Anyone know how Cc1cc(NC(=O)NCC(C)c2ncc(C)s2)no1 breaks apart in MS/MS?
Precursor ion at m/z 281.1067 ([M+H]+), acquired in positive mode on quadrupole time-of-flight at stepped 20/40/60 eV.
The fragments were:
|mz|Abund|ion|
|-----|-----|-----|
|73.011|13||
|125.035|82|C5H5N2O2+|
|128.053|64|C6H10NS+|
|140.053|74|C7H10NS+|
|157.080|100|C7H13N2S+|
|183.059|76|C8H11N2OS+|
|281.107|12|C12H17N4O2S+|
